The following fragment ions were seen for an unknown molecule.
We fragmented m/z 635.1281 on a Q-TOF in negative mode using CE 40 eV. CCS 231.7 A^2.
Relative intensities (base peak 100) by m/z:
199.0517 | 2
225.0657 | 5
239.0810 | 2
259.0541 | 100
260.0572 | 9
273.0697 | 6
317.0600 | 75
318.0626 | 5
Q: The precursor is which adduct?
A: [2M-H]-
Q: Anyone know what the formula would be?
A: C15H14N2O4S
Q: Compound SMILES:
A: c1c(NC(=O)c2csc(C3CC3)n2)cccc1OCC(=O)O
